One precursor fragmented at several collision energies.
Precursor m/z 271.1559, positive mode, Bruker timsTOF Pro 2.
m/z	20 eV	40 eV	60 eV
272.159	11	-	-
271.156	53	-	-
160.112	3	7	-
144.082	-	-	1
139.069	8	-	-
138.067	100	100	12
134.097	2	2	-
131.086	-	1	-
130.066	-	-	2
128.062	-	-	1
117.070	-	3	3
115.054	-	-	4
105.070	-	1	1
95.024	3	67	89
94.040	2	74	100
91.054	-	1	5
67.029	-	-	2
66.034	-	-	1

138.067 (C6H8N3O+) is most intense at low collision energy but is overtaken by 94.040 (C4H4N3+) at high collision energy.
Question: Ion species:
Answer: [M+H]+
Question: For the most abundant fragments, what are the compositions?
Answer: 138.067 C6H8N3O+, 95.024 C4H3N2O+, 94.040 C4H4N3+
Question: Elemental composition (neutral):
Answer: C15H18N4O
Question: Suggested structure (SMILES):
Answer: O=C(NCCN1CCc2ccccc2C1)c1cc[nH]n1
Question: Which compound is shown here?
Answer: N-[2-(1,2,3,4-tetrahydroisoquinolin-2-yl)ethyl]-1H-pyrazole-3-carboxamide
